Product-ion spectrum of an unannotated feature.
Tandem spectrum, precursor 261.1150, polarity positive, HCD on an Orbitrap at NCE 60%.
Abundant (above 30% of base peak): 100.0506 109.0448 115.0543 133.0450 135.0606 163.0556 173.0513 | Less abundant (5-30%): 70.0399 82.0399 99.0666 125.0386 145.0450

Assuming [M+H]+, what neutral mass results? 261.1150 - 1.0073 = 260.1077 Da.
There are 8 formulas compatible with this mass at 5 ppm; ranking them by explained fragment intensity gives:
C13H13FN4O +1.5 ppm, 100%
C10H14F2N4O2 -2.9 ppm, 35%
C5H15ClF2N8 +0.4 ppm, 24%
Fragments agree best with C13H13FN4O, which has 9 rings plus double bonds and a +1.5 ppm error.
Breaking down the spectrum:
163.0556 C10H8FO+, loss of C3H6N4
145.0450 C10H6F+, loss of C3H8N4O
135.0606 C9H8F+, loss of C4H6N4O
133.0450 C9H6F+, loss of C4H8N4O
125.0386 C10H5+, loss of C3H9FN4O
115.0543 C9H7+, loss of C4H7FN4O
109.0448 C7H6F+, loss of C6H8N4O; fluorobenzyl
99.0666 C3H7N4+, loss of C10H7FO
70.0399 C2H4N3+, loss of C11H10FNO
Substructure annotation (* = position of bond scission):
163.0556 *C(=O)C1CC1c1ccc(F)cc1
135.0606 *C1CC1c1ccc(F)cc1
133.0450 *C1CC1c1ccc(F)cc1
115.0543 *c1ccc(C2CC2*)cc1
Output: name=(1R,2R)-2-(4-fluorophenyl)-N-[(4H-1,2,4-triazol-3-yl)methyl]cyclopropane-1-carboxamide; formula=C13H13FN4O; smiles=O=C(NCc1ncn[nH]1)C1CC1c1ccc(F)cc1
Isomers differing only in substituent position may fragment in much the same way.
